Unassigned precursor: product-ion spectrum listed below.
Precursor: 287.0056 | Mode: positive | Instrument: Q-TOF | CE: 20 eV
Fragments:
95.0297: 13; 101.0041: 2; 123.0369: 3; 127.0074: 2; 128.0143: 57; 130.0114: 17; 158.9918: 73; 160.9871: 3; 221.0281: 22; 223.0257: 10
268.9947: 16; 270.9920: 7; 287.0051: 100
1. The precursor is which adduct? [M+H]+
2. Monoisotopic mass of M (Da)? 285.9979
3. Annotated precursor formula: C11H9ClFN2O2S+
4. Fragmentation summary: 268.9947 C11H7ClFN2OS+, 158.9918 C6H4FO2S+, 95.0297 C6H4F+
5. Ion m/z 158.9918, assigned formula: C6H4FO2S+
6. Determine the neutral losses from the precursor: H2O (water) to 268.9947
7. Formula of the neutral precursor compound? C11H8ClFN2O2S
8. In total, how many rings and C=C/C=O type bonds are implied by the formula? 8
9. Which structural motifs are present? sulfonamide, benzene ring, pyridine, aryl fluoride, aryl chloride
10. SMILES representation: O=S(=O)(Nc1ccc(Cl)cn1)c1ccc(F)cc1
